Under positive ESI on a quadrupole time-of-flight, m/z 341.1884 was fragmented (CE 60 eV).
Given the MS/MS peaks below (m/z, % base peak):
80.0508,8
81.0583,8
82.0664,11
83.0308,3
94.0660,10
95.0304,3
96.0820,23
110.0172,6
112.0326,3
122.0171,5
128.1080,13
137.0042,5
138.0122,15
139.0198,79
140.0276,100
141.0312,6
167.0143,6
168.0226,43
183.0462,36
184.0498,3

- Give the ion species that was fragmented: [M+H]+
- Which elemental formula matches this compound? C17H25FN2O4
- Which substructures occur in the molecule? amide; methoxy; tertiary amine; benzene ring; pyrrolidine; aryl fluoride
- SMILES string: COc1ccc(F)c(C(=O)N(C)CC2CC(OC)CN2C)c1OC
